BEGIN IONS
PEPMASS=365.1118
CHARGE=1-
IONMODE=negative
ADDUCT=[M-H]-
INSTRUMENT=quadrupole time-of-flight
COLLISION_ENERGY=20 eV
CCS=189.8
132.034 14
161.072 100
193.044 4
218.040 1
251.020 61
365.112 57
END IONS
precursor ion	C16H21N4O2S2-
formula	C16H22N4O2S2
rdbe	8
smiles	CCOc1ccccc1Nc1nnc(SCC(=O)NC(C)(C)C)s1
